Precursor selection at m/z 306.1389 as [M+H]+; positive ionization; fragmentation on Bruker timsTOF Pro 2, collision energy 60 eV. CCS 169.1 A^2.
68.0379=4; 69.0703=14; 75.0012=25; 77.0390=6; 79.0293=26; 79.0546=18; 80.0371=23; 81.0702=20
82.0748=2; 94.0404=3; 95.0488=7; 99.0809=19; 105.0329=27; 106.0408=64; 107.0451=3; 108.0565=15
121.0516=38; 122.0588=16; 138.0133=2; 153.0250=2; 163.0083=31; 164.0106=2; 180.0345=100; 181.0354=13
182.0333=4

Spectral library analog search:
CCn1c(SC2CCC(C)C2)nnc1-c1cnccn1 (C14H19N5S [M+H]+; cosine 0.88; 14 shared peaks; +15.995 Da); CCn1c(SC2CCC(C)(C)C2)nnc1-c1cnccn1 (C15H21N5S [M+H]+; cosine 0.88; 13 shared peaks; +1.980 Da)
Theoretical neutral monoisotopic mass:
305.1310
Candidate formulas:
C14H19N5OS (+1.9 ppm), C13H21ClFN3O2 (+3.2 ppm), C12H24N3O2PS (-3.5 ppm); 28 CHNOPSFCl formulas within 10 ppm
Write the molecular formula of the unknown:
C14H19N5OS
Which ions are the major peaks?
180.0345 C6H6N5S+, 163.0083 C6H3N4S+, 81.0702 C6H9+, 80.0371 C4H4N2+, 79.0293 C4H3N2+
What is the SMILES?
n1ccnc(-c2nnc(SCC3CCOCC3)n2CC)c1
